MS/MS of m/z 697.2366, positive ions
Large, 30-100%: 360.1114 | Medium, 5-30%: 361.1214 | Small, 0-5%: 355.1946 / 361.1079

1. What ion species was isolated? [2M+Na]+
2. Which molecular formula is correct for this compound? C19H16FN3O2
3. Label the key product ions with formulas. 360.1114 C19H16FN3NaO2+
4. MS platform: Bruker timsTOF Pro 2
5. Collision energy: stepped 20/40/60 eV
6. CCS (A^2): 256.5
